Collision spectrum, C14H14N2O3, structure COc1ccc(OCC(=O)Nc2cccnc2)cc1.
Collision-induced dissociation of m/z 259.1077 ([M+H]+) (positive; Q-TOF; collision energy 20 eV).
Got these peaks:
>30% at m/z 135.0558 [C7H7N2O+] / 136.0636 [C7H8N2O+] / 259.1084 [C14H15N2O3+].
5-30% at m/z 94.0534 [C5H6N2+] / 95.0611 [C5H7N2+] / 121.0402 [C6H5N2O+] / 137.0627.
<5% at m/z 107.0612 [C6H7N2+] / 124.0526 [C7H8O2+].
